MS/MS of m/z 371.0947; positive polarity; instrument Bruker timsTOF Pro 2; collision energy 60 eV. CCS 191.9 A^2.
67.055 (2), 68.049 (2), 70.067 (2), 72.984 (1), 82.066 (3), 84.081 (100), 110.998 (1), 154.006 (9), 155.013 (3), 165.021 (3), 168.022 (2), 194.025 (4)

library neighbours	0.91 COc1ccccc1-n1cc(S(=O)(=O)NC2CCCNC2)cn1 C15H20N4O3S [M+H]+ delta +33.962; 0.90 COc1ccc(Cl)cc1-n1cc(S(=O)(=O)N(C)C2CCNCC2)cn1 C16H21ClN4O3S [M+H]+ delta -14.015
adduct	[M+H]+
formula	C15H19ClN4O3S
smiles	COc1ccc(Cl)cc1-n1cc(S(=O)(=O)NC2CCCNC2)cn1
